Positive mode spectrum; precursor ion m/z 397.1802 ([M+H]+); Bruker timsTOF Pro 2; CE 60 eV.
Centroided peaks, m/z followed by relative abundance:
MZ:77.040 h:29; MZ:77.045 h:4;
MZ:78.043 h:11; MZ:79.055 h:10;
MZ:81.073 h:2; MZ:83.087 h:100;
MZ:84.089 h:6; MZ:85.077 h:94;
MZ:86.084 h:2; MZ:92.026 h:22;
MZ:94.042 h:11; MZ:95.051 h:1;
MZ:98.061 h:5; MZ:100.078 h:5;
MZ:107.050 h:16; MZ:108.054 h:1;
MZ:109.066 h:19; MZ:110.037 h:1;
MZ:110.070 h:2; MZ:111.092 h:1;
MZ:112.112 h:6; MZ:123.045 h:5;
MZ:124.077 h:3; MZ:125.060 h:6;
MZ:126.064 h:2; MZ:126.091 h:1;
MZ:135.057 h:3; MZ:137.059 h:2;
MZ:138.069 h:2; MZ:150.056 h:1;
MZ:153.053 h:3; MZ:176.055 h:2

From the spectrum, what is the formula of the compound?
C19H28N2O5S
Compound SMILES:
CCC1(C(=O)N2CCN(S(=O)(=O)c3cc(OC)ccc3OC)CC2)CCC1
